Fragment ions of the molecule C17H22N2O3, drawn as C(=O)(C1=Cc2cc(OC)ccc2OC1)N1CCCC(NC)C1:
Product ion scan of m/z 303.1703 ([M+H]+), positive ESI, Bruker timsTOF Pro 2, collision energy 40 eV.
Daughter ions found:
strong (>30%): 161.0605 189.0553
medium (5-30%): 118.0421 145.0655 146.0373
Ion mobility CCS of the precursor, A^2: 178.1
